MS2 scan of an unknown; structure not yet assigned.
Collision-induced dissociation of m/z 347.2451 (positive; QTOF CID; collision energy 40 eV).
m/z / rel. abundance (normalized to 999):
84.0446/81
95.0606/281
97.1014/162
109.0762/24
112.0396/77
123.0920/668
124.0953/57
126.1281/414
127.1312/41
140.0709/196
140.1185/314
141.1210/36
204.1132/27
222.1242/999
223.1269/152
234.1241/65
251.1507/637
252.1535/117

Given [M+H]+, one obtains M = 347.2451 - 1.0073 = 346.2378 Da.
Formula: C19H30N4O2, +2.7 ppm, RDBE 7 (one of 16 candidates at 10 ppm).
The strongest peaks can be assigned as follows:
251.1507 C12H19N4O2+, loss of C7H12
222.1242 C11H16N3O2+, loss of C8H15N
140.1185 C7H14N3+, loss of C12H17NO2
140.0709 C7H10NO2+, loss of C12H21N3
126.1281 C8H16N+, loss of C11H15N3O2
123.0920 C7H11N2+, loss of C12H20N2O2
95.0606 C5H7N2+, loss of C14H24N2O2
Spectrum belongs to N-[3-(5-methyl-1H-pyrazol-4-yl)propyl]-1-(4-methylcyclohexyl)-5-oxopyrrolidine-3-carboxamide (C19H30N4O2); structure given as Cc1[nH]ncc1CCCNC(=O)C1CC(=O)N(C2CCC(C)CC2)C1.
